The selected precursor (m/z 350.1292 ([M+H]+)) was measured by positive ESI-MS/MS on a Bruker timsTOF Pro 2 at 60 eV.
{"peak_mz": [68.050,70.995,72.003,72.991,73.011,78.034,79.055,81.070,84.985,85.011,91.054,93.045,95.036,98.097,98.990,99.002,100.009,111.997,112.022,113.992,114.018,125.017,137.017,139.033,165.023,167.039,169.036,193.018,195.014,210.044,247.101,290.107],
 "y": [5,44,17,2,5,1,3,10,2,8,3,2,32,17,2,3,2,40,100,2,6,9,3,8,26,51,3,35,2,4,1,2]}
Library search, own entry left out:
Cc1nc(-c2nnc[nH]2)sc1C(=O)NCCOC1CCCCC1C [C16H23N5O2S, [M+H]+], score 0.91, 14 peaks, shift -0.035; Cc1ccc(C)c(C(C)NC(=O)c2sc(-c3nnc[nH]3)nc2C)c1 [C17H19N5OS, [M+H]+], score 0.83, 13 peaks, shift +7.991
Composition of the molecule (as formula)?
C15H19N5O3S
Annotate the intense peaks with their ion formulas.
193.018 C7H5N4OS+, 167.039 C6H7N4S+, 165.023 C6H5N4S+, 98.097 C6H12N+, 81.070 C6H9+
Loss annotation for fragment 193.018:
C8H15NO2
Tentative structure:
COC(=O)C1(NC(=O)c2sc(-c3nnc[nH]3)nc2C)CCCCC1
